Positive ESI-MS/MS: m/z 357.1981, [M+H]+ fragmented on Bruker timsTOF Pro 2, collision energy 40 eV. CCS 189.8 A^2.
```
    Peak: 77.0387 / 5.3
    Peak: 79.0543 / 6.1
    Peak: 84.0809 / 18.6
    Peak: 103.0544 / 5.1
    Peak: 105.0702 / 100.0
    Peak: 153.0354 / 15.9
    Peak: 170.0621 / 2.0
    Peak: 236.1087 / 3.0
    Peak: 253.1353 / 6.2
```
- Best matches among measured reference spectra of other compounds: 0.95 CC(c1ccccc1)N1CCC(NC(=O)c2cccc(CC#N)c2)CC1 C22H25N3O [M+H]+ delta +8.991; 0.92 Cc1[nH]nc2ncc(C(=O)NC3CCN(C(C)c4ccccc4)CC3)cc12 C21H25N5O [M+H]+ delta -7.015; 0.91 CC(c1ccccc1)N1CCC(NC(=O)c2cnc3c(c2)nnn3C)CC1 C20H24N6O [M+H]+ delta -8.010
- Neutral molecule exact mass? 356.1900
- Which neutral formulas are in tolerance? C21H25FN2O2 (+2.3 ppm), C14H33N2O4PS (+2.7 ppm), C21H28N2OS (-4.0 ppm), C13H29FN4O4S (+4.1 ppm), C11H29ClN8OS (+9.7 ppm); 48 CHNOPSFCl formulas within 10 ppm
- What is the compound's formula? C21H25FN2O2
- Are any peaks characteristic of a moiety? 84.0809 = tetrahydropyridinium (piperidine type), 77.0387 = phenyl
- Identity: 3-fluoro-4-(hydroxymethyl)-N-[1-(1-phenylethyl)piperidin-4-yl]benzamide
- Structure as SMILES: CC(c1ccccc1)N1CCC(NC(=O)c2ccc(CO)c(F)c2)CC1
